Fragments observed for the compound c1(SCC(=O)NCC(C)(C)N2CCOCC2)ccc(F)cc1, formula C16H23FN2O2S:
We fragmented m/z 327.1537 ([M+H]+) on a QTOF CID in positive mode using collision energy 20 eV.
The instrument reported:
{"peak_mz": [327.154, 240.086, 72.081, 88.076, 242.083], "height": [100, 89, 13, 11, 5], "ion": ["C16H24FN2O2S+", "C12H15FNOS+", "C4H10N+", "C4H10NO+", ""]}
